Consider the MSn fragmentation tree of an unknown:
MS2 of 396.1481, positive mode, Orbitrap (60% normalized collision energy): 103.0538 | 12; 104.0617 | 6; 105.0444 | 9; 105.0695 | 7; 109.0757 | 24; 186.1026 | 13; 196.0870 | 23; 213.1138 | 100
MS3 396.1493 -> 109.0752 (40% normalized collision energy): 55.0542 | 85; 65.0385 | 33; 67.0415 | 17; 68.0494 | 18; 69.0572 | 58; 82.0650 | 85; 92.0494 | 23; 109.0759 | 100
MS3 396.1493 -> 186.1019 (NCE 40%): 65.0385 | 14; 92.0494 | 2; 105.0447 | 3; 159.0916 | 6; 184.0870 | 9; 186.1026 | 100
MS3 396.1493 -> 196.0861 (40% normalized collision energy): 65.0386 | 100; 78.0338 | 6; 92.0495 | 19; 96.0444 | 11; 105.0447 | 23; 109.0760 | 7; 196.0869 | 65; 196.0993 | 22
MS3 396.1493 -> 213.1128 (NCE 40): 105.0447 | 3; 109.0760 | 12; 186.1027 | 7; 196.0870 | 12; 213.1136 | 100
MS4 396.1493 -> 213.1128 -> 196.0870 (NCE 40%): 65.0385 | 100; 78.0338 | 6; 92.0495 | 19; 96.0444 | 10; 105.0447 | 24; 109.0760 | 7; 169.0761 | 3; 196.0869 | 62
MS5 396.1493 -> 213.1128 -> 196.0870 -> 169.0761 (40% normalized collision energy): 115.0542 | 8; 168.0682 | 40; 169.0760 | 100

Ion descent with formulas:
C20H22N5O2S+ -(C8H9NO2S)-> C12H13N4+ -(H3N)-> C12H10N3+ -(CHN)-> C11H9N2+
- What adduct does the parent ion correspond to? [M+H]+
- Composition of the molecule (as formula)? C20H21N5O2S
- Annotation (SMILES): CC(Nc1nc(-c2cccnc2)nc2c1CCC2)c1cccc(S(N)(=O)=O)c1
